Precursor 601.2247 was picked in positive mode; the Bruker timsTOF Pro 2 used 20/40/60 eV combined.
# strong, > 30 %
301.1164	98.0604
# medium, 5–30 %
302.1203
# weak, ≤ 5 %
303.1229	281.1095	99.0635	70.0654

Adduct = [2M+H]+
Formula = C14H15F3N2O2
Precursor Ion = C28H31F6N4O4+
Fragments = 301.1164 C14H16F3N2O2+; 281.1095 C14H15F2N2O2+; 98.0604 C5H8NO+
Name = (2R)-N-[2-methyl-3-(trifluoromethyl)phenyl]-6-oxopiperidine-2-carboxamide
Smiles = Cc1c(NC(=O)C2CCCC(=O)N2)cccc1C(F)(F)F
